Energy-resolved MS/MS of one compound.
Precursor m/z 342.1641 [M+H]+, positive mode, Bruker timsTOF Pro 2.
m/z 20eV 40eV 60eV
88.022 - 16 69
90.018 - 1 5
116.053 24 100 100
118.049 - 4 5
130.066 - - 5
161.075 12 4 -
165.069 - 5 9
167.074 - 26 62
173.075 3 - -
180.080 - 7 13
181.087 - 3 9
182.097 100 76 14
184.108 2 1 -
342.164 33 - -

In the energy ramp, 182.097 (C13H12N+) starts as the base peak and 116.053 (C5H10NS+) ends as it.
{"fragments": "182.097 C13H12N+; 180.080 C13H10N+; 167.074 C12H9N+; 161.075 C6H13N2OS+; 116.053 C5H10NS+; 88.022 C3H6NS+", "formula": "C19H23N3OS", "smiles": "O=C(CN1CCSCC1)N1CC=C(c2c[nH]c3ccccc23)CC1"}
